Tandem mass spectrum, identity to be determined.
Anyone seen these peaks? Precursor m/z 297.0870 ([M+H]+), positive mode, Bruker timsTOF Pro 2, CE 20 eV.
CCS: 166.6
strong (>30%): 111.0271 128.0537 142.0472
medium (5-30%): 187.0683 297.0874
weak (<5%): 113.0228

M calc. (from [M+H]+): 297.0870 - 1.0073 = 296.0797 Da
formula_candidates=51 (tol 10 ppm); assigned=C14H14F2N2OS; error=+0.8 ppm; rdbe=8
Main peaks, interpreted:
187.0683 C8H9F2N2O+, loss of C6H6S
142.0472 C7H6F2N+, loss of C7H9NOS
The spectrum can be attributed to 2-[(3,5-difluorophenyl)amino]-N-[2-(thiophen-2-yl)ethyl]acetamide, C14H14F2N2OS, O=C(CNc1cc(F)cc(F)c1)NCCc1cccs1.
